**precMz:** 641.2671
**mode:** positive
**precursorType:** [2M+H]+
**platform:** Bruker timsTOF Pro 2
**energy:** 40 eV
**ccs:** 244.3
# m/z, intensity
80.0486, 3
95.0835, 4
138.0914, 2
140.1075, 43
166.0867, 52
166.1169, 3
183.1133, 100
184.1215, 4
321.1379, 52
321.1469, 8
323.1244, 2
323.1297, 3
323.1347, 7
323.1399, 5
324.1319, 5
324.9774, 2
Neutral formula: C17H21ClN2O2. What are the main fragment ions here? 184.1215 C9H16N2O2+; 183.1133 C9H15N2O2+; 166.0867 C9H12NO2+; 140.1075 C8H14NO+. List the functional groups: urea; benzene ring; pyrrolidine; aryl chloride. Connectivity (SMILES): CC(NC(=O)N1CC2C3CCC(O3)C2C1)c1cccc(Cl)c1.
